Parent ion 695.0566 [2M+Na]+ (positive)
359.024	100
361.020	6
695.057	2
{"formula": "C15H13ClN2O3S", "rdbe": "10", "instrument": "Bruker timsTOF Pro 2", "collision_energy": "20/40/60 eV combined", "ccs": "236.6"}
